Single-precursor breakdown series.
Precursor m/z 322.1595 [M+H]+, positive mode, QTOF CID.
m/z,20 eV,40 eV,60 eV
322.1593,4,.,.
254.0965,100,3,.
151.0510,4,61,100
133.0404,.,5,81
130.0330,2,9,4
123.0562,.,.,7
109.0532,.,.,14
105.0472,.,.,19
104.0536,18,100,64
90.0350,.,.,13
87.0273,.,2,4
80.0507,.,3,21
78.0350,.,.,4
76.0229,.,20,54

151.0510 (C7H7N2O2+) becomes the base peak at high energy, while 254.0965 (C11H16N3O2S+) holds that role at low energy.
Label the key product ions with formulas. 254.0965 C11H16N3O2S+; 151.0510 C7H7N2O2+; 133.0404 C7H5N2O+; 109.0532 C6H7NO+; 105.0472 C3H9N2S+; 104.0536 C4H10NS+; 90.0350 C6H4N+; 80.0507 C5H6N+
Which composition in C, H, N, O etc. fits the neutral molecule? C16H23N3O2S
Candidate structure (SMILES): c1(OC2CCCC2)cc(CNC(=O)N2CCSCC2)ccn1
